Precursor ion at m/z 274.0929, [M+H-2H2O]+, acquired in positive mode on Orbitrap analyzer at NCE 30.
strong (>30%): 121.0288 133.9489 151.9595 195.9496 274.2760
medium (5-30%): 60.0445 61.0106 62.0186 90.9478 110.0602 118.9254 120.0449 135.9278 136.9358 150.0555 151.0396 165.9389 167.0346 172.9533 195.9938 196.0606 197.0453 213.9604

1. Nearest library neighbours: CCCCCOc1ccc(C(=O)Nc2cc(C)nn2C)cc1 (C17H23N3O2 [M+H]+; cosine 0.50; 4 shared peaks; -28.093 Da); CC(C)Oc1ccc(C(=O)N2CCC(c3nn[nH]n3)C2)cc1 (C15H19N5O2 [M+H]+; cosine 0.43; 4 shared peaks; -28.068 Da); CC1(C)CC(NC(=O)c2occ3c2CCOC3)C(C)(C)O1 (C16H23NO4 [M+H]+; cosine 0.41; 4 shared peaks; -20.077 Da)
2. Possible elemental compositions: C13H22ClFNO2P (+2.2 ppm), C7H15F4N5O4 (+2.4 ppm), C11H19NO9 (+2.5 ppm), C13H16FN5OS (+2.6 ppm); 19 CHNOPSFCl formulas within 5 ppm
3. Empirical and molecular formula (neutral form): C11H19NO9
4. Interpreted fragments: 197.0453 C9H9O5+; 196.0606 C9H10NO4+; 167.0346 C8H7O4+; 150.0555 C8H8NO2+; 120.0449 C7H6NO+; 110.0602 C6H8NO+; 60.0445 C2H6NO+
5. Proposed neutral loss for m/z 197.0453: C2H7NO2
6. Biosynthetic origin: Carbohydrates > Aminosugars and aminoglycosides > Aminosugars
7. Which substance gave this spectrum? N-acetylneuraminic acid
8. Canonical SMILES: CC(=O)NC1C(O)CC(O)(C(=O)O)OC1C(O)C(O)CO
